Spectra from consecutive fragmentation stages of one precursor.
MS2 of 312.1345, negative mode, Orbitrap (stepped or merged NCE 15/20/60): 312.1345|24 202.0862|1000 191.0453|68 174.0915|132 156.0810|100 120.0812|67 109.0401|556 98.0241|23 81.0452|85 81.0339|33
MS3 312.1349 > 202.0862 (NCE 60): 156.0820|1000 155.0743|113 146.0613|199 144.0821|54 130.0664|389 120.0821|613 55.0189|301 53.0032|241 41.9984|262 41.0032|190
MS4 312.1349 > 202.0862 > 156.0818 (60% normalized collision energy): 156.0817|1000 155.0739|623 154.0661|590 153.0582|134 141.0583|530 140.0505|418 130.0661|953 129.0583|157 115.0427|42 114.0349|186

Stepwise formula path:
C17H18N3O3- -(C5H6N2O)-> C12H12NO2- -(CH2O2)-> C11H10N-
{"adduct": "[M-H]-", "formula": "C17H19N3O3", "name": "N-(2,4-dimethylphenyl)-4-[2-(2-furylmethylene)hydrazino]-4-oxobutanamide", "smiles": "C(=NNC(=O)CCC(=O)Nc1ccc(C)cc1C)c1ccco1"}
